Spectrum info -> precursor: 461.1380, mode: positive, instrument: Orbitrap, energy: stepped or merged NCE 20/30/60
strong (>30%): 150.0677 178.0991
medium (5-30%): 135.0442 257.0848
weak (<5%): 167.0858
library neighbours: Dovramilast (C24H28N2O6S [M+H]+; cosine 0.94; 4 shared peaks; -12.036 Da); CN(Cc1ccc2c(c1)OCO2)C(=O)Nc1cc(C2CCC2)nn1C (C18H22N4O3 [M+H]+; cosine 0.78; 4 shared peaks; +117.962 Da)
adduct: [M+H]+
neutral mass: 460.1304
formula: C22H24N2O7S
groups: amide, imide, sulfone, methoxy, benzene ring
smiles: CCOc1cc(C(CS(C)(=O)=O)N2C(=O)c3cccc(NC(C)=O)c3C2=O)ccc1OC
name: Apremilast
